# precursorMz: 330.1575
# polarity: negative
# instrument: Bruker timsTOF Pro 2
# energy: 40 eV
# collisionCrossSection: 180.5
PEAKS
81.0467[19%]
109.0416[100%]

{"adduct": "[M-H]-", "formula": "C16H21N5O3", "fragments": "109.0416 C5H5N2O-, 81.0467 C4H5N2-", "groups": "amide; pyrazole; pyrimidine", "smiles": "CCn1cc(C2OCCCC2NC(=O)c2cc(C)nc(O)n2)cn1", "name": "N-[(2R,3S)-2-(1-ethyl-1H-pyrazol-4-yl)oxan-3-yl]-2-hydroxy-6-methylpyrimidine-4-carboxamide"}
